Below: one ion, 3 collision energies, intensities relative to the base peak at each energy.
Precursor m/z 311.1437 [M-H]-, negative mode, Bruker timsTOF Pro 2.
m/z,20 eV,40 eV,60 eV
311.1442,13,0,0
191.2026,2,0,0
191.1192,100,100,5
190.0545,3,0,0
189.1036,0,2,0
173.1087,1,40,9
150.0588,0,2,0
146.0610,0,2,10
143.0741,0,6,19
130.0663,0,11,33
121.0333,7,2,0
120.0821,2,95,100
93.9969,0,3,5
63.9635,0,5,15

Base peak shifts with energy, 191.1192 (C11H15N2O-) first, then 120.0821 (C8H10N-) at the top of the ramp.
FRAGMENTS	191.1192 C11H15N2O-; 173.1087 C11H13N2-; 143.0741 C10H9N-; 130.0663 C9H8N-; 120.0821 C8H10N-; 63.9635 O2S-
FORMULA	C15H24N2O3S
SMILES	CCCCS(=O)(=O)N(C)CC(=O)Nc1c(C)cccc1C
